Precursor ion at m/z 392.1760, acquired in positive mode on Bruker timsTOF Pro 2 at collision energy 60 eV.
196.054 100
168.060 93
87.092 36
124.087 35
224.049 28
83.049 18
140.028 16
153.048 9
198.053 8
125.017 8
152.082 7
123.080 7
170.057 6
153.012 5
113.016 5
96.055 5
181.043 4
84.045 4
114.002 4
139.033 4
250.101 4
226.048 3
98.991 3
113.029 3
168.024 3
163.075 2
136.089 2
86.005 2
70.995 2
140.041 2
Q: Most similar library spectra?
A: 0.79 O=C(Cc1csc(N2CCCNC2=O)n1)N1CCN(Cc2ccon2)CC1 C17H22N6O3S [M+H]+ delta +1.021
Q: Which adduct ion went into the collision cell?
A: [M+H]+
Q: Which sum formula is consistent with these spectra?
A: C18H25N5O3S
Q: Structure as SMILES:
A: CC1CC1C(=O)N1CCN(C(=O)Cc2csc(N3CCCNC3=O)n2)CC1
Q: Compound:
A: 1-(4-{2-[4-(2-methylcyclopropanecarbonyl)piperazin-1-yl]-2-oxoethyl}-1,3-thiazol-2-yl)-1,3-diazinan-2-one
